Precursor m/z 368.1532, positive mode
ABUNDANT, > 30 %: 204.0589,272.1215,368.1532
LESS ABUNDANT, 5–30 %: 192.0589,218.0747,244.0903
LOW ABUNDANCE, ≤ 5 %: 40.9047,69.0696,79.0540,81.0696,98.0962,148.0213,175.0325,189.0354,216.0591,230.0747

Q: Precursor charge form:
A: [M+H]+
Q: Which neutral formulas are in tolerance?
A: C11H25N7O3S2 (-0.3 ppm), C15H26FNO6S (-1.5 ppm), C19H21N5OS (-2.1 ppm); 34 CHNOPSFCl formulas within 5 ppm
Q: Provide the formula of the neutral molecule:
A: C19H21N5OS
Q: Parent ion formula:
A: C19H22N5OS+
Q: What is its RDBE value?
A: 12
Q: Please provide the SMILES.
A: c1cnc(OCC2CCN(c3ncnc4sc5c(c34)CCC5)CC2)cn1
Q: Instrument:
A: Orbitrap ID-X
Q: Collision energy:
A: merged NCE 20/45/60
